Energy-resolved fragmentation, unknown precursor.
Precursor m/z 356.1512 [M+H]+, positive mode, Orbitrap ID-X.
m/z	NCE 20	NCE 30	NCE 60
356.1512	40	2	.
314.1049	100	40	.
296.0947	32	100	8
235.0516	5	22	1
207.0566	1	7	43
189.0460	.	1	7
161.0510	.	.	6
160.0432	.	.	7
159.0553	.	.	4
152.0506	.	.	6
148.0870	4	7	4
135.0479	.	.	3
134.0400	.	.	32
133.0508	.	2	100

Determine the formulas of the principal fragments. 314.1049 C15H13FN5O2+, 296.0947 C15H11FN5O+. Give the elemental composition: C18H18FN5O2. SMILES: CC(C)N(C(=O)c1nn(-c2ccc(F)cc2)ccc1=O)c1cnn(C)c1.
